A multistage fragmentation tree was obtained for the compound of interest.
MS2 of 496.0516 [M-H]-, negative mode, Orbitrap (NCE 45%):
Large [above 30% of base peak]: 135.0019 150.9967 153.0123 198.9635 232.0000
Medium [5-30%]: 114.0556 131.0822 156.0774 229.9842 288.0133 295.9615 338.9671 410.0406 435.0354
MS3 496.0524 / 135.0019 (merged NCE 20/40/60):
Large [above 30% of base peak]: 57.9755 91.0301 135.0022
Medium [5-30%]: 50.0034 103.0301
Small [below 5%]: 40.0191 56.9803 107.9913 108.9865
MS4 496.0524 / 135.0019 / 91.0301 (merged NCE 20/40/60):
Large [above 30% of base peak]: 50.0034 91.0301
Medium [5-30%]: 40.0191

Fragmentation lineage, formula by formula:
C17H18N7O5S3-, minus C11H15N5O5S2 gives C6H3N2S-, minus CS gives C5H3N2-
{"formula": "C17H19N7O5S3", "class": "Organic acids and derivatives > Carboxylic acids and derivatives > Amino acids, peptides, and analogues", "smiles": "NC(N)=NCCCC(NC(=O)c1sccc1NS(=O)(=O)c1cccc2nsnc12)C(=O)O"}
